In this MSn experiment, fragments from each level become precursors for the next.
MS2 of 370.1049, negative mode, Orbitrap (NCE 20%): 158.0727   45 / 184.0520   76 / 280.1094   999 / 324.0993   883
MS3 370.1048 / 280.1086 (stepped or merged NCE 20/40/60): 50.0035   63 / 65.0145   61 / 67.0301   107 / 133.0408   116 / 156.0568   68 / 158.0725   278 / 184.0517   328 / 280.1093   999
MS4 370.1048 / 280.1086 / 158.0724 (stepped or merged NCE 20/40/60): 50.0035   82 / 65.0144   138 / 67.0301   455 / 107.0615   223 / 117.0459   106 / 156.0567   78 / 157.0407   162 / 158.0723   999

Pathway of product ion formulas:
C18H16N3O6-, minus C2H2O4 gives C16H14N3O2-, minus C7H6O2 gives C9H8N3-
What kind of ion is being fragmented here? [M+HCOO]-
Neutral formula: C17H15N3O4
Report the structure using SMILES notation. c1cn(-c2cccc(NC(=O)Cc3ccc(C)o3)c2)nc1C(=O)O
